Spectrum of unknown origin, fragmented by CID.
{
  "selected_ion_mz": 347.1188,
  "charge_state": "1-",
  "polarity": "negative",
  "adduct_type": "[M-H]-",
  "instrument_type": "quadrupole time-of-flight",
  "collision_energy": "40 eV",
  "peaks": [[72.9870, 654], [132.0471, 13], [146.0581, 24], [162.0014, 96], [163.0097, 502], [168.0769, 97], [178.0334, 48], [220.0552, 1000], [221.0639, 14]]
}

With [M-H]- as the ion type, we get M = 347.1188 + 1.0073 = 348.1261.
Searched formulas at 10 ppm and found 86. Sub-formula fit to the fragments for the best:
C16H20N4O3S +1.3 ppm, 100%
C13H21FN4O4S -1.9 ppm, 100%
C11H21ClN8OS +3.8 ppm, 100%
Tied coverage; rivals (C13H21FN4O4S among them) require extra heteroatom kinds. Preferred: C16H20N4O3S, +1.3 ppm, RDBE 9.
Fragments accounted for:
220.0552 C10H10N3OS-, loss of C6H9NO2
163.0097 C6H3N4S-, loss of C10H16O3
Identified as COc1cccc(Cc2nnc(NC(=O)NCC3CCCO3)s2)c1 (molecular formula C16H20N4O3S).
